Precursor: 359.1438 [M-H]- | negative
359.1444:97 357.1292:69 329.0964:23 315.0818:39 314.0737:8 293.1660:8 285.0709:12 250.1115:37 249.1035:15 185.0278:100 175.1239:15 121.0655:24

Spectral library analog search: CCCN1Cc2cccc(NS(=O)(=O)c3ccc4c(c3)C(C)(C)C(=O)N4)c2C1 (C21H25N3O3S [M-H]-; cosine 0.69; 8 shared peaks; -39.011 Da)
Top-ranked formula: C19H24N2O3S
Annotated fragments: 329.0964 C17H17N2O3S-; 315.0818 C16H15N2O3S-; 185.0278 C8H9O3S-; 175.1239 C11H15N2-; 121.0655 C8H9O-
Resolved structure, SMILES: CCCN1Cc2cccc(NS(=O)(=O)c3cccc(COC)c3)c2C1
Instrument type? Bruker timsTOF Pro 2
Which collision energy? 40 eV
Collision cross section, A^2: 188.9
